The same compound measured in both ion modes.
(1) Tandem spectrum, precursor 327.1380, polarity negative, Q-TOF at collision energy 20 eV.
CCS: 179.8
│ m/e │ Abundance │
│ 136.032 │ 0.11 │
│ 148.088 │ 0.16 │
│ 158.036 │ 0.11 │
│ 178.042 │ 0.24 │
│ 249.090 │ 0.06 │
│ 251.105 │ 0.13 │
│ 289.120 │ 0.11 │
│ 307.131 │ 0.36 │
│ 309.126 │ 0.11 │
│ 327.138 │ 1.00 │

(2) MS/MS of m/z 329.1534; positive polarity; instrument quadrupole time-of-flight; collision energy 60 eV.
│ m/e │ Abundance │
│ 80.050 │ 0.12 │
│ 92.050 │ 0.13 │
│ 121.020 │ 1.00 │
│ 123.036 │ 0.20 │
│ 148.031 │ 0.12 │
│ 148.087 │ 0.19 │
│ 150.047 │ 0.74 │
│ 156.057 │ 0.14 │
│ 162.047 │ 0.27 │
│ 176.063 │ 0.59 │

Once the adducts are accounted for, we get 328.1453 from 327.1380 as [M-H]-, 328.1461 from 329.1534 as [M+H]+.
Q: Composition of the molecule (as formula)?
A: C16H17FN6O
Q: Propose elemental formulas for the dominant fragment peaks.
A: from the [M-H]- precursor, 307.131 C16H15N6O-; 251.105 C13H11N6-; 178.042 C8H5FN3O-; 148.088 C8H10N3-; 136.032 C6H3FN3-
Q: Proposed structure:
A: N#Cc1cnc(NCC2CCC(c3nc(C4CC4)n[nH]3)O2)c(F)c1
